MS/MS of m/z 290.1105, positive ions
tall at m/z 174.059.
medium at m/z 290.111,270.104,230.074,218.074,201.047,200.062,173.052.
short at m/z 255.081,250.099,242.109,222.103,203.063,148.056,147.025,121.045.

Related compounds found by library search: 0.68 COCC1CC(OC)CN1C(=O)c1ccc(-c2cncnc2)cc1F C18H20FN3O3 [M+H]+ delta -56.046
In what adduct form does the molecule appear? [M+H]+
What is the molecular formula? C15H13F2N3O
Fragment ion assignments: 270.104 C15H13FN3O+; 250.099 C15H12N3O+; 230.074 C12H9FN3O+; 222.103 C14H12N3+; 218.074 C11H9FN3O+; 203.063 C11H8FN2O+; 201.047 C11H6FN2O+; 200.062 C11H7FN3+
Which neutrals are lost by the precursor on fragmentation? FH (hydrogen fluoride) to 270.104
Best-matching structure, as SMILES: C1(F)(CNC(=O)c2ccc(-c3cncnc3)cc2F)CC1
Instrument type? Bruker timsTOF Pro 2
CE: 40 eV
Collision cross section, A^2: 178.2
